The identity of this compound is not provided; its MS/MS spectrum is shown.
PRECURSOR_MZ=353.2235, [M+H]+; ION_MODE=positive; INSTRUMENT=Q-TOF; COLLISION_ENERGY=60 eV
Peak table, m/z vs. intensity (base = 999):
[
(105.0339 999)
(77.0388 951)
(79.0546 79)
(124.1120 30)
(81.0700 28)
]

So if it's [M+H]+, the molecule itself is 353.2235 - 1.0073 = 352.2162 Da.
Formula: C22H28N2O2, +3.3 ppm, RDBE 10 (one of 30 candidates at 10 ppm).
The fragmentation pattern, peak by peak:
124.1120 C8H14N+, loss of C14H15NO2
105.0339 C7H5O+, loss of C15H24N2O; benzoyl
79.0546 C6H7+, loss of C16H22N2O2
77.0388 C6H5+, loss of C16H24N2O2; phenyl
Confirmed: C#CCCCCC(=O)NC1(C2CCN(C(=O)c3ccccc3)CC2)CC1 (C22H28N2O2).
